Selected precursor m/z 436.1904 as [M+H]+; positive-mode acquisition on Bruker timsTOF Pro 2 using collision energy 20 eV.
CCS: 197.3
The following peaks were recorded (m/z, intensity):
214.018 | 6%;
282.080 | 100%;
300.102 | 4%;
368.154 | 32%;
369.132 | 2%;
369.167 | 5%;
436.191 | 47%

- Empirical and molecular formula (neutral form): C21H29N3O5S
- Structural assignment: COc1ccc(C(=O)N2CCN(C(=O)C3CC3)CC2)cc1S(=O)(=O)NC1CCCC1
